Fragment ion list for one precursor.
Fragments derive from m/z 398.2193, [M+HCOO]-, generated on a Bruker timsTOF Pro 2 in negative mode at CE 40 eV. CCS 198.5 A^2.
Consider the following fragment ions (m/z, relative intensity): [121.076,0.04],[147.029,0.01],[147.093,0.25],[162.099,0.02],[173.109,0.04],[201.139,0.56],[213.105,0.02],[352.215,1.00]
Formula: C20H27N5O
Smiles: Cc1nn(C)cc1CNC(=O)C1C2CCC1(c1ccnn1C1CCC1)C2
